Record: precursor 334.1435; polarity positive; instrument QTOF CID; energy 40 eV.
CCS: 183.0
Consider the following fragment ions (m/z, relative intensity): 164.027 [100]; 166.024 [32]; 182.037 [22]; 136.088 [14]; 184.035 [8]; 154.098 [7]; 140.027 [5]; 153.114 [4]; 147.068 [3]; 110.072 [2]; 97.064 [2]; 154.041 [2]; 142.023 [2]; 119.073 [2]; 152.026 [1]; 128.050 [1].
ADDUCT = [M+H]+
FORMULA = C16H20ClN5O
SMILES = CCNc1ccc(Cl)cc1C(=O)NC1CCc2nc(C)nn2C1
